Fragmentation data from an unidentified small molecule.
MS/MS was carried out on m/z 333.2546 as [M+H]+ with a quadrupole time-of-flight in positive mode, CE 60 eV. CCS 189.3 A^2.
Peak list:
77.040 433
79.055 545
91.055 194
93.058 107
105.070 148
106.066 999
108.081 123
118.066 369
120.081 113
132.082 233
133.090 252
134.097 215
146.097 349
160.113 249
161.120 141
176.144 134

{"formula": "C20H32N2O2", "smiles": "C(=O)(NC(C)C1CCCOC1)c1cccc(NC(C)C(C)C)c1C"}
